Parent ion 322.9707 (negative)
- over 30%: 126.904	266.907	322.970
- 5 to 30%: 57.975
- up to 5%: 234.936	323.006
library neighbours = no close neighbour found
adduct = [M-H]-
neutral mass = 323.9793
formula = C9H13IN2OS
precursor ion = C9H12IN2OS-
smiles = CCCCSc1nc(=O)c(I)c(C)[nH]1
instrument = Orbitrap ID-X
collision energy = NCE 20%
